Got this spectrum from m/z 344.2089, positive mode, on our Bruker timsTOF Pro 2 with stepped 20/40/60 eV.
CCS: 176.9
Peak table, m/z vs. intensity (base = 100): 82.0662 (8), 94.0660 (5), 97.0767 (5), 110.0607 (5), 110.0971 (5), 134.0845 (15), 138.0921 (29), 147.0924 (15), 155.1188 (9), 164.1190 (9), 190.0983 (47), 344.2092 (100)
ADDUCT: [M+H]+
PRECURSOR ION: C18H26N5O2+
FORMULA: C18H25N5O2
RDBE: 9
GROUPS: lactam, urea, pyrimidine
SMILES: c1(C2CC2)ncc(CCNC(=O)NC2CCC(=O)NC23CCC3)cn1
